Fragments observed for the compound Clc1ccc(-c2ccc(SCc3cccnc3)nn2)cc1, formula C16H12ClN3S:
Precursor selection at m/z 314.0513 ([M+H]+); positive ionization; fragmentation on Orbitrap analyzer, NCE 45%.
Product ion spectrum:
high [30-100%]: 280.064, 92.049 [C6H6N+], 124.021 [C6H6NS+] | mid [5-30%]: 93.057 [C6H7N+], 191.037 [C10H8ClN2+], 117.057, 222.001 [C10H7ClN2S+], 65.038, 204.045, 281.071 | low [0-5%]: 314.052 [C16H13ClN3S+], 136.022
